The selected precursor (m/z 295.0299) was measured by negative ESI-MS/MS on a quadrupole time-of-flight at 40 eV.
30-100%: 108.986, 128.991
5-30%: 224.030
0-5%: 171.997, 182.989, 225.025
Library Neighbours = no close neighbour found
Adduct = [M-H]-
Formula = C13H10ClFN2O3
Name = 5-{[(4-chloro-3-fluorophenyl)formamido]methyl}furan-2-carboxamide
Smiles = NC(=O)c1ccc(CNC(=O)c2ccc(Cl)c(F)c2)o1
